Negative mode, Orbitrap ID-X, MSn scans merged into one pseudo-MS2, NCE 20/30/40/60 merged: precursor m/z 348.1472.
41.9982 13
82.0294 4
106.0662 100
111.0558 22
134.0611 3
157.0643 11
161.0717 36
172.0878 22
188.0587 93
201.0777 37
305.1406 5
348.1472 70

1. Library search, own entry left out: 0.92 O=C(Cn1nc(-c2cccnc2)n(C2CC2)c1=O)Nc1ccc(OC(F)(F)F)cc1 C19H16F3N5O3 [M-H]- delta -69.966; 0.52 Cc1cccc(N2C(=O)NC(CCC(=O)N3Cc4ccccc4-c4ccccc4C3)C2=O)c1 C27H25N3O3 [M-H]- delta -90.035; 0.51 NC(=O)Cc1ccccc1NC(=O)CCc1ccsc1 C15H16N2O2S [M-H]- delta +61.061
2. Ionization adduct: [M-H]-
3. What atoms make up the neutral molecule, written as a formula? C19H19N5O2
4. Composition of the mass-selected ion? C19H18N5O2-
5. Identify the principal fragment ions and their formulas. 201.0777 C10H9N4O-, 106.0662 C7H8N-, 41.9982 CNO-
6. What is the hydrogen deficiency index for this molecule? 13
7. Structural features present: amide; benzene ring; pyridine
8. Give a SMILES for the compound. Cc1ccccc1NC(=O)Cn1nc(-c2cccnc2)n(C2CC2)c1=O
